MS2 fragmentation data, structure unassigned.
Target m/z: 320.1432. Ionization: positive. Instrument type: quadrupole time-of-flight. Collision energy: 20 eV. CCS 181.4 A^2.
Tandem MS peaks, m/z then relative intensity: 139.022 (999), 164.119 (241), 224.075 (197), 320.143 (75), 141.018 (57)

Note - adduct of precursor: [M+H]+. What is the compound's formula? C16H21N3O2S. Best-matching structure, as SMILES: Cc1cc(C(=O)NC2CCOC2c2cnn(C)c2C)c(C)s1.
